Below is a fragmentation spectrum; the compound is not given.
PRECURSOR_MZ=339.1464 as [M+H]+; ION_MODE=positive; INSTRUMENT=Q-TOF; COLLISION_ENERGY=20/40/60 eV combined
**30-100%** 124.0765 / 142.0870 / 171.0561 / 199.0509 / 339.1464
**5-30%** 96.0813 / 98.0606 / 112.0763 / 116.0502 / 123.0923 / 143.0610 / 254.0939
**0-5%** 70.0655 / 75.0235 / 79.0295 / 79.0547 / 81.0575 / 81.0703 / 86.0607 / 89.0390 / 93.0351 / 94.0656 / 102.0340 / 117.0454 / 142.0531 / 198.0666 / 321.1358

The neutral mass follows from [M+H]+ as 339.1464 - 1.0073 = 338.1391 Da.
Formula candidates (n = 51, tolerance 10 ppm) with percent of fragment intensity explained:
C9H20FN8O3P +3.3 ppm, 94%
C18H18N4O3 +3.6 ppm, 99%
C12H19N8O2P +6.7 ppm, 99%
Rather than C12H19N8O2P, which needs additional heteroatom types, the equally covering C18H18N4O3 is selected (+3.6 ppm, RDBE 12).
Which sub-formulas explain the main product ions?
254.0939 C14H12N3O2+, loss of C4H7NO
199.0509 C11H7N2O2+, loss of C7H12N2O
171.0561 C10H7N2O+, loss of C8H12N2O2
143.0610 C9H7N2+, loss of C9H12N2O3
124.0765 C7H10NO+, loss of C11H9N3O2
116.0502 C8H6N+, loss of C10H13N3O3
112.0763 C6H10NO+, loss of C12H9N3O2
98.0606 C5H8NO+, loss of C13H11N3O2
96.0813 C6H10N+, loss of C12H9N3O3
So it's O=C(c1cccc(Oc2cnccn2)c1)N1CC(N2CCCC2=O)C1, which fits C18H18N4O3.
